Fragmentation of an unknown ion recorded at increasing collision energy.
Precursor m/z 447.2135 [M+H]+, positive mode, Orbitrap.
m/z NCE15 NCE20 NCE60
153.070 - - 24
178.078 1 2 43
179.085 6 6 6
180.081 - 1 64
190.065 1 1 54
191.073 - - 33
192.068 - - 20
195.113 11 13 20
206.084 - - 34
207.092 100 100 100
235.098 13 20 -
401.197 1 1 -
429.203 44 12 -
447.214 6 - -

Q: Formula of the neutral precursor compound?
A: C24H26N6O3
Q: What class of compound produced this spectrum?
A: Benzenoids > Benzene and substituted derivatives > Biphenyls and derivatives
Q: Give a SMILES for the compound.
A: CCCc1nc(C(C)(C)O)c(C(=O)O)n1Cc1ccc(-c2ccccc2-c2nn[nH]n2)cc1
Q: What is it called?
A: Olmesartan
